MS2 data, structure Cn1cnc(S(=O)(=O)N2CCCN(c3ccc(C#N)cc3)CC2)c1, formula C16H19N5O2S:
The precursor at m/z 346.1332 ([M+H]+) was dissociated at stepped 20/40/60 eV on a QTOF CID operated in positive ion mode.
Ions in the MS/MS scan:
LARGE: 346.1341
MEDIUM: 129.0457, 145.0770, 157.0770, 159.0926, 264.0813
SMALL: 81.0458, 82.0534, 83.0611, 102.0349, 131.0613, 145.0075, 171.0920, 188.0496, 200.1189
CCS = 172.1
